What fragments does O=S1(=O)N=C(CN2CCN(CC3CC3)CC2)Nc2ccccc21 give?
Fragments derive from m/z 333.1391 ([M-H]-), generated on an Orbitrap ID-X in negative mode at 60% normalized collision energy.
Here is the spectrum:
333.139:9[C16H21N4O2S-] 263.060:2[C11H11N4O2S-] 236.049:4[C10H10N3O2S-] 222.034:23[C9H8N3O2S-] 220.018:2[C9H6N3O2S-] 195.023:5[C8H7N2O2S-] 194.015:100[C8H6N2O2S-] 165.996:2[C7H4NO2S-] 132.032:6 130.053:21[C8H6N2-] 122.006:3[C6H4NS-] 117.045:3[C7H5N2-] 116.038:3[C7H4N2-] 107.037:5 41.998:3
